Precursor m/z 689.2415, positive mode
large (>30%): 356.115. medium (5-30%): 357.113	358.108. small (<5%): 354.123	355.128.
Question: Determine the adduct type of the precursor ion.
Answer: [2M+Na]+
Question: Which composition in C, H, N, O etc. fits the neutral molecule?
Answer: C17H20ClN3O2
Question: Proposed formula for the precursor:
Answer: C34H40Cl2N6NaO4+
Question: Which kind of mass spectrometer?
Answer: Bruker timsTOF Pro 2
Question: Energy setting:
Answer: 20 eV
Question: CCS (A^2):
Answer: 260.8
